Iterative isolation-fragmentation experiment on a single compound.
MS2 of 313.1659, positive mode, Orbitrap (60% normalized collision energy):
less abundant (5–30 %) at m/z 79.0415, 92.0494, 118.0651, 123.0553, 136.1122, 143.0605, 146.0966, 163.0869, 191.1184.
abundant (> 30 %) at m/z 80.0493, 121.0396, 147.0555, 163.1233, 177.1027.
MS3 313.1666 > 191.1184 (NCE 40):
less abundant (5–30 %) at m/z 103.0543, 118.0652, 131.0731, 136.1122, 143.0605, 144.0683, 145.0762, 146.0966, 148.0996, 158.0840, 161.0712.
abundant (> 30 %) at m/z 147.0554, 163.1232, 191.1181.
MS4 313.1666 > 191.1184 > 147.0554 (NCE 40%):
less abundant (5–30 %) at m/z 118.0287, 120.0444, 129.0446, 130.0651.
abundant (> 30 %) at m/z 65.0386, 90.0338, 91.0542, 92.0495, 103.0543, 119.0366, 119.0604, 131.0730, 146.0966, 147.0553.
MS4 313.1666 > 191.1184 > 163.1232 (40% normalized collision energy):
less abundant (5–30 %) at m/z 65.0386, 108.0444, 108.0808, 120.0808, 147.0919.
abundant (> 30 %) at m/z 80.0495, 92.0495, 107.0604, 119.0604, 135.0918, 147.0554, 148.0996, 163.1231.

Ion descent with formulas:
C17H21N4O2+ -(C6H6N2O)-> C11H15N2O+ -(C3H8)-> C8H7N2O+
C17H21N4O2+ -(C6H6N2O)-> C11H15N2O+ -(CO)-> C10H15N2+
{"adduct": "[M+H]+", "formula": "C17H20N4O2", "smiles": "CCN(CC)c1ccc(C=NNC(=O)c2ccncc2)c(O)c1", "name": "5-(diethylammonio)-2-{(E)-[2-(pyridin-4-ylcarbonyl)hydrazinylidene]methyl}phenolate"}
